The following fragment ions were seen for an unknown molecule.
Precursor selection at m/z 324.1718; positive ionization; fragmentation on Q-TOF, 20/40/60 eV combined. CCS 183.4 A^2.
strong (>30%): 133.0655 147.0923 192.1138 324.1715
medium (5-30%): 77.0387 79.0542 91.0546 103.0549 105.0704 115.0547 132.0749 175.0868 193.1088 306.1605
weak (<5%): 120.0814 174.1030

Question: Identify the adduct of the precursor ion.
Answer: [M+H]+
Question: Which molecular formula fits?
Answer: C19H21N3O2
Question: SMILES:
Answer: O=C(NC1c2ccccc2CC1O)c1cc(N2CCCC2)ccn1
